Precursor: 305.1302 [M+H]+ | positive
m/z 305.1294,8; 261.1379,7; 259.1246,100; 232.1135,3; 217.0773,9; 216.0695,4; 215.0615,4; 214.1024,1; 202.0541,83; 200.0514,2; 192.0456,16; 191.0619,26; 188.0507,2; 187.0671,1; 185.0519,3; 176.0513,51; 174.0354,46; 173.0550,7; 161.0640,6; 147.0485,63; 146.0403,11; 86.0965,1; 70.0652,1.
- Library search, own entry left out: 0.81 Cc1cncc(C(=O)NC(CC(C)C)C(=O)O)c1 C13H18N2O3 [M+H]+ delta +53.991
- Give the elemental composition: C16H17FN2O3
- Assigned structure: CC(C)CC(NC(=O)c1ccc(F)c2ccncc12)C(=O)O
- Instrument: Bruker timsTOF Pro 2
- Collision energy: 40 eV
- Collision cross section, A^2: 174.4
